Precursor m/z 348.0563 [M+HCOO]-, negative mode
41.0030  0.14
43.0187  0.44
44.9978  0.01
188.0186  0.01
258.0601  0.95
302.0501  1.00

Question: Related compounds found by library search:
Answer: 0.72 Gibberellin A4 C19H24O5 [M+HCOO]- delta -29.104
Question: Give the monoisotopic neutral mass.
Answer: 303.0577
Question: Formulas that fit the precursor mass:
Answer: C12H14FNO5S (+1.4 ppm), C10H16F3NO2S2 (+2.1 ppm), C13H16ClFNO2P (-3.4 ppm); 25 CHNOPSFCl formulas within 5 ppm
Question: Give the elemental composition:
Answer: C12H14FNO5S
Question: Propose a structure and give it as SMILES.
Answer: Cc1cccc(S(=O)(=O)N2CCOC(C(=O)O)C2)c1F
Question: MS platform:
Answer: Orbitrap ID-X, MSn scans merged into one pseudo-MS2
Question: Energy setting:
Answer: merged NCE 15/20/40/60
